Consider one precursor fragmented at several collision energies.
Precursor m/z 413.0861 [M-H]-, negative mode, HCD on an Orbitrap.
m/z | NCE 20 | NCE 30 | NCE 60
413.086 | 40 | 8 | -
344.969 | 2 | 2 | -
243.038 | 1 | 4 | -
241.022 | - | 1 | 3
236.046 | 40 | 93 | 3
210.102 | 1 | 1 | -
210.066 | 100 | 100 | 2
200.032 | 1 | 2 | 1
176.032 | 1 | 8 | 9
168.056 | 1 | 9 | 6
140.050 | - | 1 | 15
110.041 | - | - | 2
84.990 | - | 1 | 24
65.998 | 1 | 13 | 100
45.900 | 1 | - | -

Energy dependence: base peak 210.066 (C12H8N3O-) at low CE -> 65.998 (C3NO-) at high CE.
Assign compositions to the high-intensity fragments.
236.046 C13H6N3O2-; 210.066 C12H8N3O-; 84.990 CF3O-; 65.998 C3NO-
Molecular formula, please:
C20H13F3N4O3
Which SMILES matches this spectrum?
O=C(Cc1nnc(-c2ccc3ncccc3c2)o1)Nc1ccc(OC(F)(F)F)cc1
